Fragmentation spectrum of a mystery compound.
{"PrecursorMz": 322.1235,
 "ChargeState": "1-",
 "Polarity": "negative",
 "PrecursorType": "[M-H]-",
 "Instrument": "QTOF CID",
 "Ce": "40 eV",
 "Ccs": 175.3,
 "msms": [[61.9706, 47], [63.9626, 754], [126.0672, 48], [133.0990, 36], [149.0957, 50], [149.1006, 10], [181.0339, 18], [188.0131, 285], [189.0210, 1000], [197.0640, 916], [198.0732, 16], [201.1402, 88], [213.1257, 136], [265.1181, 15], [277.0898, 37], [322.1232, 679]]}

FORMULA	C15H21N3O3S
SMILES	c1cccc(C(C)(C)C)c1S(=O)(=O)Nc1cnn(CCO)c1
